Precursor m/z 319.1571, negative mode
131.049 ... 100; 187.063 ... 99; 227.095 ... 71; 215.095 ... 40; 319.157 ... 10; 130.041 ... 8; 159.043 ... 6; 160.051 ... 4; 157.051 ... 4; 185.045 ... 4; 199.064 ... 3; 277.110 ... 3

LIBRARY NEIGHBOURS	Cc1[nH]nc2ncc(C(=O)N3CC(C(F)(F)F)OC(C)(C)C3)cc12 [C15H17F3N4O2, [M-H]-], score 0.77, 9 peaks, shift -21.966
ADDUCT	[M-H]-
FORMULA	C19H20N4O
FRAGMENTS	227.095 C12H11N4O-, 215.095 C11H11N4O-, 187.063 C9H7N4O-, 160.051 C8H6N3O-, 159.043 C8H5N3O-, 157.051 C8H5N4-, 131.049 C9H7O-, 130.041 C7H4N3-
GROUPS	amide, benzene ring, pyridine, imidazole
SMILES	C(=O)(c1cnc2[nH]c(C)nc2c1)N(CC=C)CCc1ccccc1
INSTRUMENT	Bruker timsTOF Pro 2
COLLISION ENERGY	40 eV
CCS	183.3
